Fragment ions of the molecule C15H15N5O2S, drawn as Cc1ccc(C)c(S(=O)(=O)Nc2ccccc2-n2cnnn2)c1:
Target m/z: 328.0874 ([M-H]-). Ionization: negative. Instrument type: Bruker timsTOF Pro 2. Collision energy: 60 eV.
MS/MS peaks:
Big peaks: 63.962
Mid-size peaks: 105.072, 121.066, 169.035, 131.050, 117.045
Small peaks: 117.048
